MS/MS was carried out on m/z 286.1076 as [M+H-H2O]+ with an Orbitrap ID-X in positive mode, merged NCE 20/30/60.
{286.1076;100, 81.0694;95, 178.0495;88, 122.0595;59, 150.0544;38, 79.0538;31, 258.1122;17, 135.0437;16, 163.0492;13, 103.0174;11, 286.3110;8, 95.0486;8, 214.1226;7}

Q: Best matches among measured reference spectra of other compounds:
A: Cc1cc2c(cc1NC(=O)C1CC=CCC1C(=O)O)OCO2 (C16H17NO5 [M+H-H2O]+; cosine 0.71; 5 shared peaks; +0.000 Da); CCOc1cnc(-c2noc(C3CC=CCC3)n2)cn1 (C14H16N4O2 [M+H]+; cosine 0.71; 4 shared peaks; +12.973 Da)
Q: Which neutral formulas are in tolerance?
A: C12H13F4N5 (+0.6 ppm), C16H17NO5 (+0.7 ppm), C9H23ClN3O4P (-1.9 ppm), C9H15ClFN9 (-4.6 ppm); 18 CHNOPSFCl formulas within 5 ppm
Q: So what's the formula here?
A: C16H17NO5
Q: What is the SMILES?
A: COC(=O)c1ccc(NC(=O)C2CC=CCC2C(=O)O)cc1
Q: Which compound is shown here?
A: 6-{[4-(methoxycarbonyl)anilino]carbonyl}-3-cyclohexene-1-carboxylic acid
